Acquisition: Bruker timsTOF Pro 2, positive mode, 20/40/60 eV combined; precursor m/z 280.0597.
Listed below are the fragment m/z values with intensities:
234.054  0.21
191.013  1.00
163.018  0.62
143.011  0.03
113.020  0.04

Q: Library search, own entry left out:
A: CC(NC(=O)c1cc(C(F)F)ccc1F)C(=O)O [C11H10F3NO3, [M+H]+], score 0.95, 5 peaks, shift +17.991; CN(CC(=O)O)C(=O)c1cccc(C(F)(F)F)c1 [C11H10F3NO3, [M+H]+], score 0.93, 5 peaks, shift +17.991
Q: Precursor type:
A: [M+H]+
Q: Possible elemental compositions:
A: C11H9F4NO3 (+2.0 ppm), C11H18ClNOS2 (+2.1 ppm), C16H9NO4 (-2.6 ppm); 40 CHNOPSFCl formulas within 10 ppm
Q: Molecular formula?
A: C11H9F4NO3
Q: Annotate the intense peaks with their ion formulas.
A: 234.054 C10H8F4NO+; 191.013 C10H4FO3+; 163.018 C7H3F4+
Q: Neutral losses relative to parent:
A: CH2O2 (formic acid (or H2O + CO)) to 234.054
Q: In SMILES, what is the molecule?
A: c1(F)cc(C(=O)NC(C)C(=O)O)cc(C(F)(F)F)c1
